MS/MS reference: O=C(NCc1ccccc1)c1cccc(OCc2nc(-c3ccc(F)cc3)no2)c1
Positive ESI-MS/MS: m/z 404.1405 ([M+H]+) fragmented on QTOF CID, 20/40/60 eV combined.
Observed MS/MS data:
S [>30%]: 91.055 [C7H7+] | M [5-30%]: 240.102 / 297.068 [C16H10FN2O3+] / 404.141 [C23H19FN3O3+] | W [<5%]: 149.051 [C8H6FN2+] / 150.036
CCS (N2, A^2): 193.5
